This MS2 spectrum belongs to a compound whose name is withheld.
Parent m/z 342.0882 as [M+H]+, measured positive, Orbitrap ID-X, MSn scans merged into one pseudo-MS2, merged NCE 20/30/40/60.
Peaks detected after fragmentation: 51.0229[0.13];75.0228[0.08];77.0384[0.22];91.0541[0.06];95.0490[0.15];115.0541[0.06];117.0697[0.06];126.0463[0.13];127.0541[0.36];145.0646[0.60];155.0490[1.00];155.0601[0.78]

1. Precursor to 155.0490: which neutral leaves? C8H10ClNO2
2. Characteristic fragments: 77.0384 = phenyl
3. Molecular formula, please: C19H16ClNO3
4. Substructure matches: amide, methoxy, benzene ring, aryl chloride
5. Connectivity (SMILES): COc1cc(OC)c(NC(=O)c2cccc3ccccc23)cc1Cl
